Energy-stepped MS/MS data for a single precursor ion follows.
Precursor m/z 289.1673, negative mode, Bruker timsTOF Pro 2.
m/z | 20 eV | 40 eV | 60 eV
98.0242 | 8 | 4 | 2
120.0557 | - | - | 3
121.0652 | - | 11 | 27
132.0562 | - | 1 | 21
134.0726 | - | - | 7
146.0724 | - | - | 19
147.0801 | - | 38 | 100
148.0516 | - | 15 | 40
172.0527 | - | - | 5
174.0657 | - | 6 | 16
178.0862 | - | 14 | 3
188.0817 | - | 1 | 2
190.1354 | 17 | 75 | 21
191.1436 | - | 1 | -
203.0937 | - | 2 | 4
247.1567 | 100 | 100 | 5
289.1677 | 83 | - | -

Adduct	[M-H]-
Fragments	247.1567 C13H19N4O-; 190.1354 C11H16N3-; 174.0657 C9H8N3O-; 148.0516 C7H6N3O-; 146.0724 C8H8N3-; 132.0562 C7H6N3-
Formula	C15H22N4O2
Name	2-acetamido-N-[5-methyl-6-(piperidin-1-yl)pyridin-3-yl]acetamide
Smiles	CC(=O)NCC(=O)Nc1cnc(N2CCCCC2)c(C)c1
